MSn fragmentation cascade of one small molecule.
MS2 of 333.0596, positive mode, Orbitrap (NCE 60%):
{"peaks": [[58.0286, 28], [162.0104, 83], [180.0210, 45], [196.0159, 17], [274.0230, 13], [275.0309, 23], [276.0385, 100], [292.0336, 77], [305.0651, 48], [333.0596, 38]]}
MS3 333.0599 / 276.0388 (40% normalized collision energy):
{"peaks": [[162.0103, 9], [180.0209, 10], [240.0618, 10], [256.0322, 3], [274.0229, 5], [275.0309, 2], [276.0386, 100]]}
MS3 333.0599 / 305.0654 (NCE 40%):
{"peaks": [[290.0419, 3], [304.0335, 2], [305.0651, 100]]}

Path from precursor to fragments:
C17H12ClF2N2O+, minus C2H3NO gives C15H9ClF2N+
C17H12ClF2N2O+, minus CO gives C16H12ClF2N2+
Identify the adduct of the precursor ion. [M+H]+. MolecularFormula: C17H11ClF2N2O. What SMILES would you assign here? CNC(=O)c1cc(-c2c(F)cccc2F)nc2ccc(Cl)cc12.
